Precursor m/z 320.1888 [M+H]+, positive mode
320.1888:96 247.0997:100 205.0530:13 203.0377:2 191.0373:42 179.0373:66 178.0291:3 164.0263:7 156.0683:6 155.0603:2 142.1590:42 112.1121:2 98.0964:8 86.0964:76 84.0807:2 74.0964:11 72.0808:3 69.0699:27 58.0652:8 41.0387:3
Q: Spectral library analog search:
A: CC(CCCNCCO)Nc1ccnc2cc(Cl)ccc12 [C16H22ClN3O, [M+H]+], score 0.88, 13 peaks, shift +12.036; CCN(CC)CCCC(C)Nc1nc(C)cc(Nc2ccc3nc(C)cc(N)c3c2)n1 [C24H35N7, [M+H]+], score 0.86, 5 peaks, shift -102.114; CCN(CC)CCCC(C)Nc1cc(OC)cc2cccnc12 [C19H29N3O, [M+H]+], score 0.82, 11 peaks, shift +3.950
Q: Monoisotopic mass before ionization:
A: 319.1815
Q: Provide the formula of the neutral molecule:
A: C18H26ClN3
Q: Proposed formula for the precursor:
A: C18H27ClN3+
Q: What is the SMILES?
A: CCN(CC)CCCC(C)Nc1ccnc2cc(Cl)ccc12
Q: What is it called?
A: Chloroquine
Q: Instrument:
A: Orbitrap ID-X
Q: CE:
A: NCE 15/20/60 merged
